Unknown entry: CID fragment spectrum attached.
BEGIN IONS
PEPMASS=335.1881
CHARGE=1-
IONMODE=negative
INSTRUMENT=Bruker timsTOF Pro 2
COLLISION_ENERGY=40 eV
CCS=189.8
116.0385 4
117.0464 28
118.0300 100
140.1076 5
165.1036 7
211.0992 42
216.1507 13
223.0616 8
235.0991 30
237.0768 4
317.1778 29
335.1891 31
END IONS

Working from [M-H]-: M = 335.1881 + 1.0073 = 336.1954 Da.
For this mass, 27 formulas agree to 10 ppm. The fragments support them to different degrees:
C20H24N4O +1.1 ppm, 100%
C18H29N2O2P -3.8 ppm, 96%
C19H29ClN2O -4.4 ppm, 96%
C13H21FN10 +5.7 ppm, 89%
Fragments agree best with C20H24N4O, which has 11 rings plus double bonds and a +1.1 ppm error.
Identify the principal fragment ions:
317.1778 C20H21N4-, loss of water (H2O)
237.0768 C13H9N4O-, loss of C7H14
235.0991 C14H11N4-, loss of C6H12O
223.0616 C12H7N4O-, loss of C8H16
216.1507 C13H18N3-, loss of C7H5NO
211.0992 C12H11N4-, loss of C8H12O
140.1076 C8H14NO-, loss of C12H9N3
Bond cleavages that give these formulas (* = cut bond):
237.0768 *C(=O)Nc1c(C)c(C)nn1-c1ccc(C#N)cc1
211.0992 *Nc1c(C)c(C)nn1-c1ccc(C#N)cc1
140.1076 *NC(=O)CC1CCC(C)C1
Thus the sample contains N-[1-(4-cyanophenyl)-3,4-dimethyl-1H-pyrazol-5-yl]-2-(3-methylcyclopentyl)acetamide (C20H24N4O), drawn as C1CC(CC(=O)Nc2c(C)c(C)nn2-c2ccc(C#N)cc2)CC1C.
